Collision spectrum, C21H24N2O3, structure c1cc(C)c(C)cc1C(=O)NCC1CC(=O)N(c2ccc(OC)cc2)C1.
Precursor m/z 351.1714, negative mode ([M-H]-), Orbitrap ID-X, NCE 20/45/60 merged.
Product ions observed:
41.9980=23 = CNO-,
120.0447=7 = C7H6NO-,
148.0759=30 = C9H10NO-,
351.1713=100
